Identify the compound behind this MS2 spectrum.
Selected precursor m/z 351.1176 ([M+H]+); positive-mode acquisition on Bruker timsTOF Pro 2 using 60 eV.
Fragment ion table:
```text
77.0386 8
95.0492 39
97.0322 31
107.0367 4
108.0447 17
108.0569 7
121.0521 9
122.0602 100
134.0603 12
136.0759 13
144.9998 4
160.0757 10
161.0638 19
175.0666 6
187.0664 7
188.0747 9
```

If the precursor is [M+H]+, then M = 351.1176 - 1.0073 = 350.1103 Da.
Mass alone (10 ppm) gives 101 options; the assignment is C17H19FN2O3S, error +0.8 ppm, RDBE 9.
Working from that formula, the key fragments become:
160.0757 C10H10NO+, loss of C7H10FNO2S
122.0602 C7H8NO+, loss of C10H12FNO2S
121.0521 C7H7NO+, loss of C10H13FNO2S
108.0569 C7H8O+, loss of C10H12FN2O2S
95.0492 C6H7O+, loss of C11H13FN2O2S
77.0386 C6H5+, loss of C11H15FN2O3S; phenyl
Identification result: N-(1-cyclopropylethyl)-5-fluoro-N-(4-methoxyphenyl)pyridine-3-sulfonamide (C17H19FN2O3S) with SMILES c1ncc(S(=O)(=O)N(c2ccc(OC)cc2)C(C)C2CC2)cc1F.
